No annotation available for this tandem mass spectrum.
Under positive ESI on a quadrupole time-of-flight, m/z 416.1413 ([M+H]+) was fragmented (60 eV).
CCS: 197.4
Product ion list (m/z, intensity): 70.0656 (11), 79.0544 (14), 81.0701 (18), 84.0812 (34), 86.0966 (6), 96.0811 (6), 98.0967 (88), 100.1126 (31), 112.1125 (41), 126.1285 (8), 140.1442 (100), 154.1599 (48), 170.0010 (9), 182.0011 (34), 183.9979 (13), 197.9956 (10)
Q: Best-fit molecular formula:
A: C18H26ClN3O4S
Q: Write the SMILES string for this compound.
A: O=C1COc2cc(S(=O)(=O)NCC3CCCCN3CCCC)c(Cl)cc2N1
